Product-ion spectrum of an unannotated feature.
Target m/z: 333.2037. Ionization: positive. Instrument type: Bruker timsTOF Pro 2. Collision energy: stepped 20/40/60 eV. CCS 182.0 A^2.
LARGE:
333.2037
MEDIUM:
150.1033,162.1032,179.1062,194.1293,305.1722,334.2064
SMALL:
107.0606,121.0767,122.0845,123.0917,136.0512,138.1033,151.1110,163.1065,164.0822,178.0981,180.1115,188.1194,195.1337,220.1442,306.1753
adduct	[M+H]+
neutral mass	332.1961
precursor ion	C16H25N6O2+
formula	C16H24N6O2
smiles	CCc1cc(N2CC(OC)CC2c2n[nH]c(=O)n2CC)nc(C)n1
